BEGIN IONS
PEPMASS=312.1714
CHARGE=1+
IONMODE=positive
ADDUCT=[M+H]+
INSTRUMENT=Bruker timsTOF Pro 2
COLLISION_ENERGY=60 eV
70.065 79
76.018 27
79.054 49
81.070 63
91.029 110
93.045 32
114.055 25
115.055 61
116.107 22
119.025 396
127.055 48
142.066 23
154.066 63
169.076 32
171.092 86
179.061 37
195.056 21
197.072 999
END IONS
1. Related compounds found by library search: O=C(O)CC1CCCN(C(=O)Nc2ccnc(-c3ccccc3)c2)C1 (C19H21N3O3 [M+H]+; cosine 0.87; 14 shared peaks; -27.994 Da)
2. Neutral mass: 311.1634
3. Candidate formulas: C12H27Cl2N5 (-0.7 ppm), C9H23FN7O2P (+2.0 ppm), C18H21N3O2 (+2.4 ppm), C17H26ClNO2 (-3.5 ppm), C8H19F2N9O2 (+3.7 ppm); 24 CHNOPSFCl formulas within 10 ppm
4. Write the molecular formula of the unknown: C18H21N3O2
5. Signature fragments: 70.065 = pyrrolinium (proline/pyrrolidine immonium)
6. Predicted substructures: alcohol, urea, benzene ring, pyridine, pyrrolidine
7. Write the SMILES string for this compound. O=C(Nc1ccnc(-c2ccccc2)c1)N1CCCC1CCO
